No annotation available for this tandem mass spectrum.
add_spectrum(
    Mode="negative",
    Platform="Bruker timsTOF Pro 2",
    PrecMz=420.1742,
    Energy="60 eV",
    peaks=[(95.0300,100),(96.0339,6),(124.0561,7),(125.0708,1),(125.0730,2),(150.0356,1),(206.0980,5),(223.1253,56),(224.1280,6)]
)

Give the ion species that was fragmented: [M+HCOO]-. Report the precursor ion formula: C21H24F2N3O4-. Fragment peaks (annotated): 223.1253 C12H16FN2O-; 124.0561 C7H7FN-; 95.0300 C6H4F-. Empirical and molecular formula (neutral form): C20H23F2N3O2. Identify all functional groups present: amide, urea, benzene ring, aryl fluoride. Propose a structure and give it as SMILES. CCCC(NC(=O)NCc1ccc(F)cc1)C(=O)NCc1ccc(F)cc1.
